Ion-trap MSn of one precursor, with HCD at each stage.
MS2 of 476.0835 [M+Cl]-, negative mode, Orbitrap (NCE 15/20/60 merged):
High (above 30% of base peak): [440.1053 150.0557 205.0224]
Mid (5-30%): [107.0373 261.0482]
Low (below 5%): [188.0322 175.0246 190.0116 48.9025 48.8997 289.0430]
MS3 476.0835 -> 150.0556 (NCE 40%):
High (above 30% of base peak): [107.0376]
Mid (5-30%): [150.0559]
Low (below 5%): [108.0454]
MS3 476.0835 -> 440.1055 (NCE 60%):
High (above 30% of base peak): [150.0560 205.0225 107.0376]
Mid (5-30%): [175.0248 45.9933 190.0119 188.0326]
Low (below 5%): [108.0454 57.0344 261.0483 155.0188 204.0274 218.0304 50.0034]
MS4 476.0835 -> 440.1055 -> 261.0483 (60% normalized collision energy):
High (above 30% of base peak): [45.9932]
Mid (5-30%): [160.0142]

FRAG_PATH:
C19H18ClF3N3O6- -(C11H10ClF3N2O4)-> C8H8NO2-
C19H18ClF3N3O6- -(ClH)-> C19H17F3N3O6-
FORMULA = C19H18F3N3O6
SMILES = CC(=O)Nc1ccc(OCC(C)(O)C(=O)Nc2ccc([N+](=O)[O-])c(C(F)(F)F)c2)cc1
NAME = Andarine
